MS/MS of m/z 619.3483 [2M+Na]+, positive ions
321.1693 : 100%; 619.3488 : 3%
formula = C17H22N4O
instrument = Bruker timsTOF Pro 2
collision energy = stepped 20/40/60 eV
ccs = 253.2
